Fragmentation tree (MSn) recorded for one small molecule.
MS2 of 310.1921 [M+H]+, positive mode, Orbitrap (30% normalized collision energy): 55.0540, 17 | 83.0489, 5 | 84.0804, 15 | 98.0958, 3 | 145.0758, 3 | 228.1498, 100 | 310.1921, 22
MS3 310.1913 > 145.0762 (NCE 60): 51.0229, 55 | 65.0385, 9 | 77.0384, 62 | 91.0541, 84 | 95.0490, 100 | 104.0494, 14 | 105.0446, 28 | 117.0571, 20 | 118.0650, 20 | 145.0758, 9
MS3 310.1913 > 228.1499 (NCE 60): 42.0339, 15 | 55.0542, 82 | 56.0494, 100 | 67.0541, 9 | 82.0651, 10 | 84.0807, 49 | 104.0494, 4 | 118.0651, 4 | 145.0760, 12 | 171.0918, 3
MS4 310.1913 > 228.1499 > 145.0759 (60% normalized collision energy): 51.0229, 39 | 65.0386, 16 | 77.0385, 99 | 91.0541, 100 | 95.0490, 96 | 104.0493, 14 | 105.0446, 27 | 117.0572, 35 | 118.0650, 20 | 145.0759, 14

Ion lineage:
C19H24N3O+ -(C10H15NO)-> C9H9N2+
C19H24N3O+ -(C5H6O)-> C14H18N3+ -(C5H9N)-> C9H9N2+
Assigned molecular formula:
C19H23N3O
Structure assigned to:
1-CYCLOBUTANECARBONYL-4-(1-PHENYL-1H-PYRAZOL-4-YL)PIPERIDINE
Any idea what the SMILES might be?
O=C(C1CCC1)N1CCC(c2cnn(-c3ccccc3)c2)CC1
